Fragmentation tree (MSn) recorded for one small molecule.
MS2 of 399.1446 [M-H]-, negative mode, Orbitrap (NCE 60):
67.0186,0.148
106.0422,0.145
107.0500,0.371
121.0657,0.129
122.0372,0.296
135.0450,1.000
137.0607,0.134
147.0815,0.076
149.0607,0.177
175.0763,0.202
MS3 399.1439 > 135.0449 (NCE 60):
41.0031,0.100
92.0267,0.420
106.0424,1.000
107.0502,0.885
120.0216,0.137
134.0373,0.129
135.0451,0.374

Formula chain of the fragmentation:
C22H23O7- -(C14H16O5)-> C8H7O2-
Question: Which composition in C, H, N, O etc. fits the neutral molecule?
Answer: C22H24O7
Question: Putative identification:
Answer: Kasanosin C
Question: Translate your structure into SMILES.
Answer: C1(O)CC2=C(COC(C=CC)=C2)C(=O)C1(C)OC(=O)c1c(C)cc(O)cc1OC
